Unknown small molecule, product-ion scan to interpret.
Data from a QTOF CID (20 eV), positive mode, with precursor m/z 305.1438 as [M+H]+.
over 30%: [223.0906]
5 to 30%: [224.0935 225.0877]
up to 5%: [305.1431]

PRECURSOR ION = C15H21N4OS+
FORMULA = C15H20N4OS
SMILES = s1c(C(=O)N2CCCCC2Cn2cc(C)cn2)cnc1C
